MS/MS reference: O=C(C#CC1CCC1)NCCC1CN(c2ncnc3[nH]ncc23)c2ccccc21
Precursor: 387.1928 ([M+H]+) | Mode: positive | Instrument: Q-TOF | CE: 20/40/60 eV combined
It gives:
> 77.0395 51 <C6H5+>
> 79.0187 130 <C5H3O+>
> 236.0938 203 <C13H10N5+>
> 264.1251 94 <C15H14N5+>
> 359.1622 452 <C20H19N6O+>
> 387.1947 1000 <C22H23N6O+>
